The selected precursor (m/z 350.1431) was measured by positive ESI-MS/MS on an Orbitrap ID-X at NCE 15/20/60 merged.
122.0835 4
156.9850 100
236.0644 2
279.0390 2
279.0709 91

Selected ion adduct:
[M+H]+
State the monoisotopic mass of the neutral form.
349.1357
Candidate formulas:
C18H21ClFN3O (+0.3 ppm), C13H26F3NO2S2 (+0.3 ppm), C9H25FN5O4PS (+2.7 ppm); 31 CHNOPSFCl formulas within 5 ppm
What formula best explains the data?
C18H21ClFN3O
Which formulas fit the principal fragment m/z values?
156.9850 C7H3ClFO+; 122.0835 C7H10N2+
Ring/double-bond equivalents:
9
Structure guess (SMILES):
Cn1cccc1C(CNC(=O)c1ccc(F)cc1Cl)N1CCCC1
